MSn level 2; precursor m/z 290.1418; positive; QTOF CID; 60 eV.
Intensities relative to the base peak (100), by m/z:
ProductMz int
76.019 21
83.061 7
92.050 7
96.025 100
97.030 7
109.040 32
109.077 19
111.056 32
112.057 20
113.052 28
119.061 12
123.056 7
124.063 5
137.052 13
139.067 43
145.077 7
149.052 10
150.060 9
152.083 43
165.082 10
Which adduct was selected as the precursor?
[M+H]+
Chemical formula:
C14H16FN5O
Canonical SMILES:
Cc1cc(O)nc(N2CCN(c3ncccc3F)CC2)n1
